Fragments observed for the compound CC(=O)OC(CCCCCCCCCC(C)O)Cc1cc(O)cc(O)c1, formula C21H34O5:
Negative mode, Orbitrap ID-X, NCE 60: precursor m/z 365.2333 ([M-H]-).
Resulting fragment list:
m/z 41.003, ab 17, ion C2HO-
m/z 57.034, ab 3, ion C3H5O-
m/z 59.013, ab 24, ion C2H3O2-
m/z 79.055, ab 5, ion C6H7-
m/z 81.034, ab 67, ion C5H5O-
m/z 93.034, ab 3, ion C6H5O-
m/z 106.042, ab 4, ion C7H6O-
m/z 121.065, ab 7, ion C8H9O-
m/z 122.037, ab 9, ion C7H6O2-
m/z 123.045, ab 100, ion C7H7O2-
m/z 135.045, ab 3, ion C8H7O2-
m/z 148.052, ab 12, ion C9H8O2-
m/z 165.055, ab 3, ion C9H9O3-
m/z 261.184, ab 6, ion C17H25O2-
m/z 263.200, ab 8, ion C17H27O2-
m/z 305.210, ab 15, ion C19H29O3-
